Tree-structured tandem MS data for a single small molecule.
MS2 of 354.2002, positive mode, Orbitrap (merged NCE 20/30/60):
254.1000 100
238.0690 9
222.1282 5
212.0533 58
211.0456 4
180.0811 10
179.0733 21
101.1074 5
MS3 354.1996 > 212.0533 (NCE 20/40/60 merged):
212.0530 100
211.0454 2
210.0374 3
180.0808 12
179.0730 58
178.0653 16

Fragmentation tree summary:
C21H28N3S+ -(C8H18N2)-> C13H10NS+
ADDUCT	[M+H]+
FORMULA	C21H27N3S
SMILES	CC(C)c1ccc2c(c1)C(N1CCN(C)CC1)Cc1cccnc1S2
